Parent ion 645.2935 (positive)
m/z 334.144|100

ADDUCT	[2M+Na]+
NEUTRAL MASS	311.1533
FORMULA	C16H22FNO4
INSTRUMENT	Bruker timsTOF Pro 2
COLLISION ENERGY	60 eV
CCS	237.0
